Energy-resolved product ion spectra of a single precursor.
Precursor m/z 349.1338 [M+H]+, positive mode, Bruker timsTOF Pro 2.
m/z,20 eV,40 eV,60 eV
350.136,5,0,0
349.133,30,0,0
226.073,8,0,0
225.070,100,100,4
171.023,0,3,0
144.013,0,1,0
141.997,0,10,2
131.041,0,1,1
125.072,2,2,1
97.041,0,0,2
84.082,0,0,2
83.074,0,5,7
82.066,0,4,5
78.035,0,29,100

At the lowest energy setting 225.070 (C10H13N2O2S+) is the base peak; at the highest, 78.035 (C5H4N+) is.
FRAGMENTS	225.070 C10H13N2O2S+; 141.997 C5H4NO2S+; 78.035 C5H4N+
FORMULA	C16H20N4O3S
SMILES	O=S(=O)(c1cccnc1)N1CCCCC1c1nnc(C2CCC2)o1
NAME	3-{[2-(5-cyclobutyl-1,3,4-oxadiazol-2-yl)piperidin-1-yl]sulfonyl}pyridine
